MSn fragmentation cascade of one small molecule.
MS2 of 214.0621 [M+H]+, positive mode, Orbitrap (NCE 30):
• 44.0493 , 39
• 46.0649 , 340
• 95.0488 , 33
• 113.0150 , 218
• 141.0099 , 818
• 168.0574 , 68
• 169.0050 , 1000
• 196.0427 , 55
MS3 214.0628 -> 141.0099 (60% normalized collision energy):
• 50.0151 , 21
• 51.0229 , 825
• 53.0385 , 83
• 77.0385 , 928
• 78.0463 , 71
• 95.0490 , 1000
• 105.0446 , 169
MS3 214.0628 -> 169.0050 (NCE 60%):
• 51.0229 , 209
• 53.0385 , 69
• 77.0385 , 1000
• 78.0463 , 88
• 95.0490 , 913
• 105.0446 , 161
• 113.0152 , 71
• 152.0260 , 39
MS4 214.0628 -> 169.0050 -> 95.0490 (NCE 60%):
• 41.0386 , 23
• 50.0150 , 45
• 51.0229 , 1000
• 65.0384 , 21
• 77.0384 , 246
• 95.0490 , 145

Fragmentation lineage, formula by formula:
C10H13ClNO2+ -(C3H7NO)-> C7H6ClO+
C10H13ClNO2+ -(C2H7N)-> C8H6ClO2+
Molecular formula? C10H12ClNO2. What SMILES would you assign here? O=C(O)C(c1ccc(Cl)cc1)N(C)C.
